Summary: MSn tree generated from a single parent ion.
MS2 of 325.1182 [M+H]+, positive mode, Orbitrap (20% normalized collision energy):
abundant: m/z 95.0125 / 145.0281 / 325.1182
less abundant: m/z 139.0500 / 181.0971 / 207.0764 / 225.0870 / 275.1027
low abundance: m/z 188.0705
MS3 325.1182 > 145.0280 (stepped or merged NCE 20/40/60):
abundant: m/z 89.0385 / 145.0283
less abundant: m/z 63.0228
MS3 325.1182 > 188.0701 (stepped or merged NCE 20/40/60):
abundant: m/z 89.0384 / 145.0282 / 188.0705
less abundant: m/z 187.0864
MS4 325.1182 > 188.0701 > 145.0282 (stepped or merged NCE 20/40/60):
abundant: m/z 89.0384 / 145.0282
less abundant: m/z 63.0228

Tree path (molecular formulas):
C18H17N2O4+ -(C9H12N2O2)-> C9H5O2+
C18H17N2O4+ -(C7H7NO2)-> C11H10NO2+ -(C2H5N)-> C9H5O2+
Q: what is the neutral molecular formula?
C18H16N2O4
Structure, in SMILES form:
O=C(c1ccco1)N1CCN(C(=O)c2cc3ccccc3o2)CC1
